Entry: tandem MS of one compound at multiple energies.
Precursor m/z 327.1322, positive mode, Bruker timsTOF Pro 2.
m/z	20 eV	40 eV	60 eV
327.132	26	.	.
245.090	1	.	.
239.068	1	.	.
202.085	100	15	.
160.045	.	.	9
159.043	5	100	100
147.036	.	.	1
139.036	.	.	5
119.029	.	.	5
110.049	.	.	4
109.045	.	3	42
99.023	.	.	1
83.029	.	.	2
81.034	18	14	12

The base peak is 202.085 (C10H11F3N+) when the collision energy is low and 159.043 (C8H6F3+) when it is high.
ADDUCT	[M+H]+
FRAGMENTS	202.085 C10H11F3N+, 159.043 C8H6F3+, 109.045 C7H6F+, 81.034 C5H5O+
FORMULA	C16H17F3N2O2
SMILES	CN(CC(=O)NCc1ccco1)Cc1ccc(C(F)(F)F)cc1
